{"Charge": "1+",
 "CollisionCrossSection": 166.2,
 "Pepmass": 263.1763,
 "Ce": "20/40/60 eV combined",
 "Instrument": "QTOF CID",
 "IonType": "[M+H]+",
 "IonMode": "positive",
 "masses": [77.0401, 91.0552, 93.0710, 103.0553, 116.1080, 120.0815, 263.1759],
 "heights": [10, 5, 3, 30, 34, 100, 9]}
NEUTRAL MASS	262.1681
PRECURSOR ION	C15H23N2O2+
FRAGMENTS	120.0815 C8H10N+; 116.1080 C6H14NO+; 103.0553 C8H7+
DIAGNOSTIC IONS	120.0815 = phenylalanine immonium; 91.0552 = benzyl/tropylium; 77.0401 = phenyl
FORMULA	C15H22N2O2
RDBE	6
GROUPS	amide; primary amine; benzene ring; morpholine
SMILES	NC(Cc1ccccc1)C(=O)N1CCOC(CC)C1
